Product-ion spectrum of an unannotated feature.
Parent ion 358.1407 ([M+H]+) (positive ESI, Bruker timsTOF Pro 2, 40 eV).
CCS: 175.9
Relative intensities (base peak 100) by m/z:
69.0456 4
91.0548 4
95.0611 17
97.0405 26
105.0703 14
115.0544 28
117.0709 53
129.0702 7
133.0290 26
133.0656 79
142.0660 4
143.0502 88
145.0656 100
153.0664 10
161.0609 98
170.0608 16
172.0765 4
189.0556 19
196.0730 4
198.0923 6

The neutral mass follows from [M+H]+ as 358.1407 - 1.0073 = 357.1334 Da.
Even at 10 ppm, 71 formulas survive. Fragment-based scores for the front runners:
C11H19N9O3S +0.7 ppm, 100%
C18H19N3O5 +2.7 ppm, 100%
C16H16FN7O2 -4.3 ppm, 100%
Rather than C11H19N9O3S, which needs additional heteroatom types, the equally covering C18H19N3O5 is selected (+2.7 ppm, RDBE 11).
Sub-formulas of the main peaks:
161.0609 C10H9O2+, loss of C8H11N3O3
145.0656 C10H9O+, loss of C8H11N3O4
143.0502 C10H7O+, loss of C8H13N3O4
133.0656 C9H9O+, loss of C9H11N3O4
117.0709 C9H9+, loss of C9H11N3O5
Match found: C18H19N3O5 / Cc1noc(COC2CN(C(=O)C3(C)Cc4ccccc4C(=O)O3)C2)n1
Exact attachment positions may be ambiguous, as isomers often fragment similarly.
